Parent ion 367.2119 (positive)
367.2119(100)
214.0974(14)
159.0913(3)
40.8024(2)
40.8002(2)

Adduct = [M+H]+
Neutral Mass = 366.2056
Formula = C21H26N4O2
Smiles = COC1C2CC3CN(C(=O)NCc4cnc(C)n4-c4ccccc4)C1C3C2
Instrument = Orbitrap ID-X
Collision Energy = 20% (normalized)
